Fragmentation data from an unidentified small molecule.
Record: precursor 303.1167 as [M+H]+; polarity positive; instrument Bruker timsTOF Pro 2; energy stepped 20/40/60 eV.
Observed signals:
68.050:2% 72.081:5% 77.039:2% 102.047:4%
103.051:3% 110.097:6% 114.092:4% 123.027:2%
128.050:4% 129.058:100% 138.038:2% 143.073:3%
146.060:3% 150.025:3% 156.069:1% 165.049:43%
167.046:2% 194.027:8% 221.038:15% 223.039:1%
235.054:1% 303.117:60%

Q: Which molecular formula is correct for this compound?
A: C16H18N2O2S
Q: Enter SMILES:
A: CC1(C)C2CN(S(=O)(=O)c3cccc4ccncc34)CC21
